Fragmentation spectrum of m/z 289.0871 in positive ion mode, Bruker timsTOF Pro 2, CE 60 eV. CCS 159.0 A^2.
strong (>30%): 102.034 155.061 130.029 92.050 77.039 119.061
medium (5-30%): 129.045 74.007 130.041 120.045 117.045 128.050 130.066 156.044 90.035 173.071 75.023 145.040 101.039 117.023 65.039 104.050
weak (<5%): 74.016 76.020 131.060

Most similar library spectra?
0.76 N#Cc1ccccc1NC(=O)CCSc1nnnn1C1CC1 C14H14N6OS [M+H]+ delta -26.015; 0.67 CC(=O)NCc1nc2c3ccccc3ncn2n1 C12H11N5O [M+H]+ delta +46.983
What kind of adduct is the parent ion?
[M+H]+
Possible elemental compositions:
C12H12N6OS (+1.7 ppm), C9H13FN6O2S (-2.3 ppm), C8H17FN2O6S (+2.4 ppm), C11H16F4O2S (-3.1 ppm), C9H10F6N4 (-4.0 ppm); 49 CHNOPSFCl formulas within 10 ppm
Candidate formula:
C12H12N6OS
Fingerprint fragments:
77.039 = phenyl
What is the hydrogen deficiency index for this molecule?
10
Proposed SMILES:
Cn1nnnc1SCCC(=O)Nc1ccccc1C#N
